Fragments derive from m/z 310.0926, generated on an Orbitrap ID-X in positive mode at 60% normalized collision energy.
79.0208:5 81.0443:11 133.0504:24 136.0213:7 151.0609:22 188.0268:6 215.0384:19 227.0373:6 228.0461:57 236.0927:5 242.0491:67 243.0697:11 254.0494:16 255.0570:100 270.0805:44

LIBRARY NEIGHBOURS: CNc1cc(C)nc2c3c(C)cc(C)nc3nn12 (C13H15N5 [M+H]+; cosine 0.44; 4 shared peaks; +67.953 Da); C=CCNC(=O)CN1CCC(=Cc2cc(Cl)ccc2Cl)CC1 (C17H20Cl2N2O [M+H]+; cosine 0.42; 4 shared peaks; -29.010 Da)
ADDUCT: [M+H]+
FORMULA: C13H13F2N5S
FRAGMENTS: 255.0570 C12H9N5S+; 242.0491 C11H8N5S+; 228.0461 C11H8N4S+
SMILES: CCc1cc2c(Nc3cnn(C)c3C(F)F)ncnc2s1
